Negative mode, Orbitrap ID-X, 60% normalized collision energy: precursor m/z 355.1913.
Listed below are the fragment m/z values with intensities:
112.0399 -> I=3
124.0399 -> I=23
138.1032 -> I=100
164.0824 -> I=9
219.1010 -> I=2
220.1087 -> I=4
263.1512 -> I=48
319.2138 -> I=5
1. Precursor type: [M+Cl]-
2. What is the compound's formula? C17H28N4O2
3. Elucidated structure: CN1CC(C(=O)Nc2cc(C(C)(C)C)nn2C(C)(C)C)CC1=O
